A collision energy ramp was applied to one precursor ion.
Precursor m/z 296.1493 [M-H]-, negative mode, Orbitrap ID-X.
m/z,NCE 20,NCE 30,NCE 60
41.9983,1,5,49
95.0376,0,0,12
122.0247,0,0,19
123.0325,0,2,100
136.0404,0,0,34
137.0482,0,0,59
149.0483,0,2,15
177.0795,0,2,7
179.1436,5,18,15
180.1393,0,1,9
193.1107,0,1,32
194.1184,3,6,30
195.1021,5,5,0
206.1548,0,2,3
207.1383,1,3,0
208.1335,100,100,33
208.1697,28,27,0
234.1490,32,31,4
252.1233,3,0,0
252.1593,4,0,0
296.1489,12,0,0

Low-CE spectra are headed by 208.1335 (C12H18NO2-); high-CE spectra are headed by 123.0325 (C6H5NO2-).
- Fragment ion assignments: 234.1490 C14H20NO2-; 208.1697 C13H22NO-; 208.1335 C12H18NO2-; 194.1184 C11H16NO2-; 193.1107 C11H15NO2-; 149.0483 C8H7NO2-; 137.0482 C7H7NO2-; 136.0404 C7H6NO2-
- Chemical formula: C15H23NO5
- Chemical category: Amino acids, peptides, and analogues
- Identify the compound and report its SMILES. CCCCCCC1=C(C)C(=O)N(C(C(=O)O)C(C)O)C1=O
- What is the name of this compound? 2-(3-hexyl-4-methyl-2,5-dioxopyrrol-1-yl)-3-hydroxybutanoic acid
